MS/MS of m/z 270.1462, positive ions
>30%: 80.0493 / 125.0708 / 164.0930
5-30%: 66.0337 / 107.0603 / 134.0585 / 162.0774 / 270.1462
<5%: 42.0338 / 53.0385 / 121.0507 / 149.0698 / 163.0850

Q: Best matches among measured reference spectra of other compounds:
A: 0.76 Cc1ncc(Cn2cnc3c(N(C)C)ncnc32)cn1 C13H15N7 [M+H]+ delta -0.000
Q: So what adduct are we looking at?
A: [M+H]+
Q: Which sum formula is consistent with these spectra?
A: C13H15N7
Q: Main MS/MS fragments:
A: 164.0930 C7H10N5+; 162.0774 C7H8N5+; 134.0585 C6H6N4+; 107.0603 C6H7N2+
Q: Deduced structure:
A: Cc1cnc(Cn2cnc3c(N(C)C)ncnc32)cn1
Q: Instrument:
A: Orbitrap ID-X
Q: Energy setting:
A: NCE 45%
